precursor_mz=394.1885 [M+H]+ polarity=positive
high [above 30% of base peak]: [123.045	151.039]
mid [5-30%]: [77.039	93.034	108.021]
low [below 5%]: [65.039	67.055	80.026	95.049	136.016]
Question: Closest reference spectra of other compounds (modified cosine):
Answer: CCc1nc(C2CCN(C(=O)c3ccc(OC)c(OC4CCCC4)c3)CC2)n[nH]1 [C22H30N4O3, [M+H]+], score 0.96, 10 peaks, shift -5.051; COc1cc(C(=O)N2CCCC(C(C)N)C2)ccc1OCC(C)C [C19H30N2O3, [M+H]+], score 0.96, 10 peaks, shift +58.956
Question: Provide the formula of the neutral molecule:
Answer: C21H23N5O3
Question: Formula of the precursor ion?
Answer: C21H24N5O3+
Question: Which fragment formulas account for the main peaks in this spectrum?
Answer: 151.039 C8H7O3+, 123.045 C7H7O2+, 108.021 C4H2N3O+, 95.049 C6H7O+, 93.034 C6H5O+, 77.039 C6H5+, 67.055 C5H7+, 65.039 C5H5+
Question: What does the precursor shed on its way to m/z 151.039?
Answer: C13H17N5
Question: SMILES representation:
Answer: COc1ccc(C(=O)Nc2ccnn2-c2ccc(C)nn2)cc1OC1CCCC1
Question: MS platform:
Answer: Bruker timsTOF Pro 2
Question: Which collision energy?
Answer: 60 eV
Question: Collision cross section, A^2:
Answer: 202.2
